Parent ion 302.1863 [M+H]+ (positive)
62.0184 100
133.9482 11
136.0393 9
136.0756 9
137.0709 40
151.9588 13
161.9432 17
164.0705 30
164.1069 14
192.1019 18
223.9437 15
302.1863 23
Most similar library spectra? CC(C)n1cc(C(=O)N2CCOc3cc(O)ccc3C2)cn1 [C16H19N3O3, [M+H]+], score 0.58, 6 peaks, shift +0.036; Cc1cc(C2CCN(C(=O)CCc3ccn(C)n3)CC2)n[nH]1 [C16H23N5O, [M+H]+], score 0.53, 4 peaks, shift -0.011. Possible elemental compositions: C17H23N3O2 (0.0 ppm), C9H25ClFN7O (-1.0 ppm), C14H27ClF3N (+2.0 ppm), C14H24FN3O3 (-3.8 ppm), C12H23F4N3O (+4.3 ppm); 9 CHNOPSFCl formulas within 5 ppm. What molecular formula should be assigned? C17H23N3O2. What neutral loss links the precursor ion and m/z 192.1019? C6H10N2. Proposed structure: CCOc1ccc(N(CC)C(=O)c2c(C)nn(C)c2C)cc1. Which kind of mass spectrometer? Orbitrap ID-X. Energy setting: NCE 30%.
